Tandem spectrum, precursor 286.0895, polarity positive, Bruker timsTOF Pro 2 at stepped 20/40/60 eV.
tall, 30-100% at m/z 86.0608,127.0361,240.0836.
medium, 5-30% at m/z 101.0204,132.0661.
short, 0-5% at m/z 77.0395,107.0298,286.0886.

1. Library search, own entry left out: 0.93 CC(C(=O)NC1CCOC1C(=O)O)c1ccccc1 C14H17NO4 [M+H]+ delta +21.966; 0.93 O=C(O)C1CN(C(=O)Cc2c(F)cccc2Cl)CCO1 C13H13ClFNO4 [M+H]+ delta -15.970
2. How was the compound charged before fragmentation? [M+H]+
3. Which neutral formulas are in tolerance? C13H13F2NO4 (+3.4 ppm), C10H17F2NO4S (-8.5 ppm), C12H15NO7 (-9.2 ppm); 32 CHNOPSFCl formulas within 10 ppm
4. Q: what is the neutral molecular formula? C13H13F2NO4
5. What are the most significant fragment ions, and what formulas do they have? 240.0836 C12H12F2NO2+; 132.0661 C5H10NO3+; 127.0361 C7H5F2+; 86.0608 C4H8NO+
6. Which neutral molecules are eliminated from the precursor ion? CH2O2 (formic acid (or H2O + CO)) to 240.0836
7. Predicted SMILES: c1(CC(=O)NC2CCOC2C(=O)O)c(F)cccc1F
8. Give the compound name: rac-(2R,3S)-3-[2-(2,6-difluorophenyl)acetamido]oxolane-2-carboxylic acid
